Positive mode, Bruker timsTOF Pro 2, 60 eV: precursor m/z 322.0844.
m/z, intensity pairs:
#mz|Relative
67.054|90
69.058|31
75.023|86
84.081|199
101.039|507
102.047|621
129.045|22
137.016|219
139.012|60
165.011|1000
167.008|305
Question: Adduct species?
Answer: [M+H]+
Question: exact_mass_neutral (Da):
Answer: 321.0768
Question: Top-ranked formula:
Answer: C16H16ClNO4
Question: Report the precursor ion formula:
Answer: C16H17ClNO4+
Question: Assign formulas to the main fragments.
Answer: 165.011 C9H6ClO+; 102.047 C8H6+; 101.039 C8H5+
Question: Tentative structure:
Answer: O=C(Cc1coc2cc(Cl)ccc12)NC(CC1CC1)C(=O)O
Question: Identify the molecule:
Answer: 2-[2-(6-chloro-1-benzofuran-3-yl)acetamido]-3-cyclopropylpropanoic acid
